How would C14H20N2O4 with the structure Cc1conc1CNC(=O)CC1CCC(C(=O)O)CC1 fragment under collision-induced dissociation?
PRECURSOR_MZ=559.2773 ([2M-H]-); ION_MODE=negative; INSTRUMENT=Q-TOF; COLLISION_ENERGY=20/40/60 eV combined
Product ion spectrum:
# MZ | intensity | Ion
82.0306 | 8 | C4H4NO-
196.0981 | 3 | C10H14NO3-
279.1357 | 100 | C14H19N2O4-
CCS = 230.7
